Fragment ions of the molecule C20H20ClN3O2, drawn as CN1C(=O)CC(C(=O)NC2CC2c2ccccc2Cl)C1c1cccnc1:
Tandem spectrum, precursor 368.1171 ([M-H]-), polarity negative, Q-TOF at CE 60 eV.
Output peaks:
  Peak m/z          I
   84.0459          7
   92.0512          5
   96.0092         33
   98.0248          4
  116.0503        100
  118.0670         32
  124.0415          4
  129.0672          4
  149.0156          3
  158.0491          5
  201.0660         10
